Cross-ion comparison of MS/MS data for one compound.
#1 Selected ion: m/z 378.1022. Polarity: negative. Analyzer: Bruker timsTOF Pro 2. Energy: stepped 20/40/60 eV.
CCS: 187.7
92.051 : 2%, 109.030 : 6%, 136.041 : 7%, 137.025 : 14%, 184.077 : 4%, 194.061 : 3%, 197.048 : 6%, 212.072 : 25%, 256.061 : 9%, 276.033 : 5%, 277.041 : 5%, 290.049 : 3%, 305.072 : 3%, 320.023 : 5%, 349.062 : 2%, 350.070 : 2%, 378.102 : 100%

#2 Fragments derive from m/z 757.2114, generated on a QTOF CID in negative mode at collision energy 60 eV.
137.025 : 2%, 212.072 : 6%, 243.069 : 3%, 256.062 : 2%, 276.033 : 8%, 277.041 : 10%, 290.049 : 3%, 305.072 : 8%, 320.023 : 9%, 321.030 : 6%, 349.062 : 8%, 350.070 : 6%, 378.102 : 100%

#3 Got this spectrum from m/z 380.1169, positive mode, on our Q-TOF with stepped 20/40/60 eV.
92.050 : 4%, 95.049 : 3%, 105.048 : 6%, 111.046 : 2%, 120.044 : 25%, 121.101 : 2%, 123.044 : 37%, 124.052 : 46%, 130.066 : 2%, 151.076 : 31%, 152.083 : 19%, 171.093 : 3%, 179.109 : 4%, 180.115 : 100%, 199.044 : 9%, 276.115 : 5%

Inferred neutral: 379.1095 from 378.1022 as [M-H]-; 379.1093 from 757.2114 as [2M-H]-; 379.1096 from 380.1169 as [M+H]+
- MolecularFormula: C18H21NO6S
- List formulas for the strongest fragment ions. from the [M+H]+ precursor, 180.115 C11H16O2+; 152.083 C9H12O2+; 151.076 C9H11O2+; 123.044 C7H7O2+; 120.044 C7H6NO+
- Tentative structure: CCOc1cc(S(=O)(=O)Nc2cccc(C(=O)O)c2)c(OCC)cc1C
